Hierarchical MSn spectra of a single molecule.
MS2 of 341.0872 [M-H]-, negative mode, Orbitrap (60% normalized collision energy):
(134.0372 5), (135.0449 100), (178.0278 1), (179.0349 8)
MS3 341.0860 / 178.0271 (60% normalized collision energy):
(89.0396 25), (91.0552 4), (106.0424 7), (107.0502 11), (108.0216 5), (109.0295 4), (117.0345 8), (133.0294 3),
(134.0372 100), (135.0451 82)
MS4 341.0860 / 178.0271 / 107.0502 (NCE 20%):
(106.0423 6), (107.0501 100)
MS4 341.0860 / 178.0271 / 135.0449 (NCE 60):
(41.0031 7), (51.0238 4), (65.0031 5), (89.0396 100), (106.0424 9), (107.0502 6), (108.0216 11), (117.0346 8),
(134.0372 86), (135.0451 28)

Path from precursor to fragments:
C15H17O9-, minus C6H11O5 gives C9H6O4-
Formula: C15H18O9
Class: Organooxygen compounds / Carbohydrates and carbohydrate conjugates
Smiles: C1(O)C(CO)OC(Oc2cc(C=CC(=O)O)ccc2O)C(O)C1O
Name: Caffeic acid 3-glucoside
